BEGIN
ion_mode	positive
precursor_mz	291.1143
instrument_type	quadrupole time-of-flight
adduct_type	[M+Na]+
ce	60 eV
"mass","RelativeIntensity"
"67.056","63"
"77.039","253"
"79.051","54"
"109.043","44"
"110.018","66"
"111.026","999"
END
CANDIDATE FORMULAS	C11H14F2N6 (+1.0 ppm), C13H20N2O2S (+2.0 ppm), C10H18F2N2O4 (+6.0 ppm), C15H18F2O2 (-9.0 ppm); 18 CHNOPSFCl formulas within 10 ppm
FORMULA	C13H20N2O2S
FRAGMENTS	111.026 C6H7S+, 110.018 C6H6S+
SMILES	CC(=O)NC(C)(C)C(=O)N(C)Cc1ccc(C)s1
